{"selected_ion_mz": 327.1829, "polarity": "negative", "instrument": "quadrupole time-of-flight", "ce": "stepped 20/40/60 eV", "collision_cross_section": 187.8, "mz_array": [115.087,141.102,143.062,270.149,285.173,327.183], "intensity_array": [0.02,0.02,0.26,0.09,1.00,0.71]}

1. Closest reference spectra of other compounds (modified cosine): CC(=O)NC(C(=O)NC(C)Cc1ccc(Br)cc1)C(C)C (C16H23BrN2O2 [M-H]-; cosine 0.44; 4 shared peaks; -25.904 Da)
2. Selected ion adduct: [M-H]-
3. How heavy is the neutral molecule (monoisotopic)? 328.1899
4. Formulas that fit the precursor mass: C9H26FN8O2P (+0.4 ppm), C18H24N4O2 (+0.8 ppm), C15H25FN4O3 (-2.7 ppm); 30 CHNOPSFCl formulas within 10 ppm
5. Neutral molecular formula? C18H24N4O2
6. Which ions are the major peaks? 285.173 C16H21N4O-; 143.062 C9H7N2-
7. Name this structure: 2-acetamido-N-[(1S)-1-[4-(1H-imidazol-1-yl)phenyl]ethyl]-3-methylbutanamide
8. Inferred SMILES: CC(=O)NC(C(=O)NC(C)c1ccc(-n2ccnc2)cc1)C(C)C
